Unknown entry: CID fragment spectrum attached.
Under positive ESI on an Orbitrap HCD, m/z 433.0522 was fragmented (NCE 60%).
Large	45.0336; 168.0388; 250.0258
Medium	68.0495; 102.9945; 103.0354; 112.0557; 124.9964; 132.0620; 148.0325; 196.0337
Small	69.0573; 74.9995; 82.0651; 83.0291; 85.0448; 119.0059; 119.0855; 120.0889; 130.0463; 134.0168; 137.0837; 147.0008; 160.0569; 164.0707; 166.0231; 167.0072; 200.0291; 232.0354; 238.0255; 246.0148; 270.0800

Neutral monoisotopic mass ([M+H]+): 433.0522 - 1.0073 = 432.0449 Da
Mass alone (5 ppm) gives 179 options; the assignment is C14H14ClF5N4O2S, error +0.7 ppm, RDBE 7.
Fragment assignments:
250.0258 C8H7F3N3OS+, loss of C6H8ClF2NO
196.0337 C7H9ClF2NO+, loss of C7H6F3N3OS
168.0388 C6H9ClF2N+, loss of C8H6F3N3O2S
148.0325 C6H8ClFN+, loss of C8H7F4N3O2S
132.0620 C6H8F2N+, loss of C8H7ClF3N3O2S
124.9964 C4H4ClF2+, loss of C10H11F3N4O2S
103.0354 C5H5F2+, loss of C9H10ClF3N4O2S
68.0495 C4H6N+, loss of C10H9ClF5N3O2S
45.0336 C2H5O+, loss of C12H10ClF5N4OS
Cleaved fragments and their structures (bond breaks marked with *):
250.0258 *Cc1c(C(F)(F)F)nc2sc(COC)nn12
196.0337 *CN1CC(CC(F)(F)Cl)CC1=O
Matched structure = Padsevonil, C14H14ClF5N4O2S, COCc1nn2c(CN3CC(CC(F)(F)Cl)CC3=O)c(C(F)(F)F)nc2s1
